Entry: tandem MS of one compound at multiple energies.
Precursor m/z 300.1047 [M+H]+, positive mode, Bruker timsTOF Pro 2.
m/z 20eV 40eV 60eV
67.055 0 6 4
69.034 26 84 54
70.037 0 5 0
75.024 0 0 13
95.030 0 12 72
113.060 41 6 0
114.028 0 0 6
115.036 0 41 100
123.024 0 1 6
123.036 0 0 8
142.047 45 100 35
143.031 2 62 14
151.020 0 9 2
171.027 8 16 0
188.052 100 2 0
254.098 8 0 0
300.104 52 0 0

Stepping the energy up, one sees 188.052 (C8H8F2NO2+) lose its lead to 115.036 (C6H5F2+).
What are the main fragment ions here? 188.052 C8H8F2NO2+; 171.027 C8H5F2O2+; 143.031 C7H5F2O+; 142.047 C7H6F2N+; 115.036 C6H5F2+; 113.060 C6H9O2+; 69.034 C4H5O+. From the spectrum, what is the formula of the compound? C14H15F2NO4. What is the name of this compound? 2-(2,5-difluorophenyl)-2-[2-(oxolan-3-yl)acetamido]acetic acid. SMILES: c1(F)ccc(F)cc1C(NC(=O)CC1CCOC1)C(=O)O.
